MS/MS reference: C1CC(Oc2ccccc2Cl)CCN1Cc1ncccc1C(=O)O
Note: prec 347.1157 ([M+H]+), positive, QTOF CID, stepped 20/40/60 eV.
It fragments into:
347.117	100	C18H20ClN2O3+
136.041	23	C7H6NO2+
224.085	14	C12H15ClNO+
219.114	13
93.058	13	C6H7N+
84.081	12	C5H10N+
108.045	11	C6H6NO+
163.052	10
165.066	8	C8H9N2O2+
96.082	7	C6H10N+
80.050	7	C5H6N+
147.056	7	C8H7N2O+
82.065	7	C5H8N+
175.123	6	C11H15N2+
121.077	6
92.050	5	C6H6N+
